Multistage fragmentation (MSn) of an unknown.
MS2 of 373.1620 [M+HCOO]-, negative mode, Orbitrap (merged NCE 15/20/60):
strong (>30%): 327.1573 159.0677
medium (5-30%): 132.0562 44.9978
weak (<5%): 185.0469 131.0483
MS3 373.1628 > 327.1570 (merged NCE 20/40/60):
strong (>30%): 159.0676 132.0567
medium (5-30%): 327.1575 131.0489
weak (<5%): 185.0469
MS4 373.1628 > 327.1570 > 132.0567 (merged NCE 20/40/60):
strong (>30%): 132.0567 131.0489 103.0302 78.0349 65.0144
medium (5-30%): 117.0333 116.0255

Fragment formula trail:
C17H21N6O4- -(CH2O2)-> C16H19N6O2- -(C9H13N3O2)-> C7H6N3-
{"formula": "C16H20N6O2", "smiles": "CN1CC(CCNC(=O)Nc2cnn(-c3ccncc3)c2)CC1=O"}
